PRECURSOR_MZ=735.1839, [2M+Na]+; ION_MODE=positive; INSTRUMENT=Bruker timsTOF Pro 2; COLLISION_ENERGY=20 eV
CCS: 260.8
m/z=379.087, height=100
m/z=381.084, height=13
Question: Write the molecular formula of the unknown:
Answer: C14H20N4O3S2
